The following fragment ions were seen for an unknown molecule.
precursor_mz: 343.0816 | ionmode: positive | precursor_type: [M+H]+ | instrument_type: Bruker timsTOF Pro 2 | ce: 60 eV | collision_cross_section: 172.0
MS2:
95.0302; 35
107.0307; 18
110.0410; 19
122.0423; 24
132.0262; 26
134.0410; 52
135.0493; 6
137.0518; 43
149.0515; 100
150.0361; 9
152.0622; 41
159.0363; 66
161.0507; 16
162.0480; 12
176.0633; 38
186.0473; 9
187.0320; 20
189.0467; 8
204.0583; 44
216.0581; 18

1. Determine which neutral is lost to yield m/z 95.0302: C11H6F2N4O
2. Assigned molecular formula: C14H10F4N4O2
3. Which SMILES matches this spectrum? c1nc2c(cnn2-c2ccc(F)cc2)c(=O)n1CC(O)C(F)(F)F
